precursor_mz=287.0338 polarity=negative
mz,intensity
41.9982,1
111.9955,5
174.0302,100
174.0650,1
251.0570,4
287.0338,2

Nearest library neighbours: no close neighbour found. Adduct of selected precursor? [M-H]-. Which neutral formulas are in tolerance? C9H14ClFO7 (-0.5 ppm), C19H9FS (+0.6 ppm), C13H9ClN4O2 (-1.1 ppm), C9H18FO3PS2 (-2.9 ppm), C9H15F2O4PS (+4.9 ppm); 33 CHNOPSFCl formulas within 5 ppm. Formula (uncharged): C13H9ClN4O2. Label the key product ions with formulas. 251.0570 C13H7N4O2-, 174.0302 C8H4N3O2-, 111.9955 C5H3ClN-. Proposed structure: O=C(Nc1ccc2[nH]c(=O)[nH]c2c1)c1ccncc1Cl. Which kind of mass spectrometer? Orbitrap ID-X. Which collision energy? NCE 30.
